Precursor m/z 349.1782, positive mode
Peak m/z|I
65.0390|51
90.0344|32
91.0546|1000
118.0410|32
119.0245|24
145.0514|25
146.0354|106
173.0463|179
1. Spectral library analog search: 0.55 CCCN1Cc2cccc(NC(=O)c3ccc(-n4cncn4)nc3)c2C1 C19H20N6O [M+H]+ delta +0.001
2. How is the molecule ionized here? [M+H]+
3. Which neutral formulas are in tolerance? C16H29FN2OS2 (+1.1 ppm), C19H20N6O (+3.1 ppm), C15H25F5O3 (-4.2 ppm), C19H28N2S2 (+4.4 ppm), C18H30ClFOS (+5.5 ppm); 53 CHNOPSFCl formulas within 10 ppm
4. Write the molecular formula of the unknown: C19H20N6O
5. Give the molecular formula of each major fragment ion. 173.0463 C8H5N4O+, 91.0546 C7H7+, 65.0390 C5H5+
6. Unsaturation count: 13
7. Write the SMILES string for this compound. O=C(NC1CCN(Cc2ccccc2)C1)c1cccnc1-n1cncn1
8. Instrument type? Bruker timsTOF Pro 2
9. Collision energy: 60 eV
10. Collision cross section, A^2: 180.5
